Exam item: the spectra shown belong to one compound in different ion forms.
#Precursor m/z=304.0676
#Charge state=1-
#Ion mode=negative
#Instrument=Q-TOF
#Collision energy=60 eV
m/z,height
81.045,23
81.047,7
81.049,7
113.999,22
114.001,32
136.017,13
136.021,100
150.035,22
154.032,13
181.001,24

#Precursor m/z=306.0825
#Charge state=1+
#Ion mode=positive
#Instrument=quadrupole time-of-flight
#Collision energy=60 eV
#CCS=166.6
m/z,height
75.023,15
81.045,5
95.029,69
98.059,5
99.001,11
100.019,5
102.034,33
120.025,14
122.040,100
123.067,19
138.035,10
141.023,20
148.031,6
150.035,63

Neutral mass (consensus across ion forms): 305.0749 from 304.0676 as [M-H]-, 305.0752 from 306.0825 as [M+H]+
Question: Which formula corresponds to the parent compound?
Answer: C13H12FN5OS
Question: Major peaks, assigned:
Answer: from the [M-H]- precursor, 136.021 C7H3FNO-; 113.999 C2H2N4S-
Question: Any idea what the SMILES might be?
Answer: Nc1nnc(SCc2nc3cc(F)ccc3o2)n1C1CC1
